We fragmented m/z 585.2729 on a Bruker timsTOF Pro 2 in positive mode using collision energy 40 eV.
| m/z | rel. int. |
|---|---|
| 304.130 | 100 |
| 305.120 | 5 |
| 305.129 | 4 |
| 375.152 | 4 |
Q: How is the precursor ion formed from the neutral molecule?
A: [2M+Na]+
Q: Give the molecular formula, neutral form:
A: C18H19NO2
Q: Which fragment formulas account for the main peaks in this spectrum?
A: 304.130 C18H19NNaO2+
